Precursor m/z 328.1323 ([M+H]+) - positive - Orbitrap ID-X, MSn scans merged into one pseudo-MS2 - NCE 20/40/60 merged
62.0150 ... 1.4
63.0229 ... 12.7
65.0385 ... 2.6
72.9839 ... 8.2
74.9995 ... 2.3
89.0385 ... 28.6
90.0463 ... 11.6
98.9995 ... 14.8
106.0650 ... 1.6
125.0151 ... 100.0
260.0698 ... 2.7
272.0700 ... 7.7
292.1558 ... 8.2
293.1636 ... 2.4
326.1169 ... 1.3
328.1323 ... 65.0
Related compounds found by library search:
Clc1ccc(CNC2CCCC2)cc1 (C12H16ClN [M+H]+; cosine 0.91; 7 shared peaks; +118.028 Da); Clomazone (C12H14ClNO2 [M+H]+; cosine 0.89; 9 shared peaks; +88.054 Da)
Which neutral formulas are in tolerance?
C17H18ClN5 (-0.2 ppm), C12H23FNO6P (+1.0 ppm), C14H19ClFN5O (-3.6 ppm); 24 CHNOPSFCl formulas within 5 ppm
What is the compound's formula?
C17H18ClN5
Assign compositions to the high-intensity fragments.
292.1558 C17H18N5+, 272.0700 C13H11ClN5+, 125.0151 C7H6Cl+, 90.0463 C7H6+, 89.0385 C7H5+
Name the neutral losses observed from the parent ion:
ClH (hydrogen chloride) to 292.1558
Which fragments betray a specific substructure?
125.0151 = chlorobenzyl
Common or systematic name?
1-(4-chlorobenzyl)-4-(1-piperidinyl)-1H-pyrazolo[3,4-d]pyrimidine
What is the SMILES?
Clc1ccc(Cn2ncc3c(N4CCCCC4)ncnc32)cc1
